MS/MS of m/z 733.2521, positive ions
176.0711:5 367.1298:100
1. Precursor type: [2M+H]+
2. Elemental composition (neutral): C20H18N2O5
3. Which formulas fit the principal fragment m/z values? 367.1298 C20H19N2O5+, 176.0711 C10H10NO2+
4. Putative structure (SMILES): O=C1CCc2cc(OCC(=O)Oc3ccc4c(c3)CCC(=O)N4)ccc2N1
5. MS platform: Bruker timsTOF Pro 2
6. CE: 40 eV
7. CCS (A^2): 252.8
